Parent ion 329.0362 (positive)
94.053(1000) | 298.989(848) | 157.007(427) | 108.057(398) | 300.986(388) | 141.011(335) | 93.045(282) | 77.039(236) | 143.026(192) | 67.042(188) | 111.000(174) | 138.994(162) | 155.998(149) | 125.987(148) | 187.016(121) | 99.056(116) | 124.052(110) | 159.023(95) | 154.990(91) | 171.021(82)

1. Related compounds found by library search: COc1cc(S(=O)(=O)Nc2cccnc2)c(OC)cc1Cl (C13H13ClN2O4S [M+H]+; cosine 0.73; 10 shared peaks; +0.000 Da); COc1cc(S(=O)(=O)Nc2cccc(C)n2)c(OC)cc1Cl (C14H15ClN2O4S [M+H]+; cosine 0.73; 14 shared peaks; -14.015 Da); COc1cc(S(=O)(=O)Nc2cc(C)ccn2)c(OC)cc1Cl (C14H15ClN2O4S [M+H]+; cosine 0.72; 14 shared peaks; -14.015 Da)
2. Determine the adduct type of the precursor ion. [M+H]+
3. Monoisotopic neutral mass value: 328.0285
4. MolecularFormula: C13H13ClN2O4S
5. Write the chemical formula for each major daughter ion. 298.989 C11H8ClN2O4S+, 157.007 C5H5N2O2S+, 94.053 C5H6N2+
6. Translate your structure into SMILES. COc1cc(S(=O)(=O)Nc2ccncc2)c(OC)cc1Cl
7. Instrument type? Bruker timsTOF Pro 2
8. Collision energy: 40 eV
9. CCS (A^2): 175.9
